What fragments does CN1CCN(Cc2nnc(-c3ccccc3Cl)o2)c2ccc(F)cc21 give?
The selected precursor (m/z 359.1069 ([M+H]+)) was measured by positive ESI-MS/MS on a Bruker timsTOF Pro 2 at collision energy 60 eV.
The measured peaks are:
# mid-size peaks [5-30%]
110.0404 [C6H5FN+], 138.0719 [C8H9FN+], 149.0513 [C8H6FN2+], 163.0671 [C9H8FN2+], 164.0747 [C9H9FN2+], 166.0906 [C9H11FN2+]
# big peaks [above 30% of base peak]
151.0671 [C8H8FN2+], 179.0985 [C10H12FN2+]
Collision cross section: 182.8
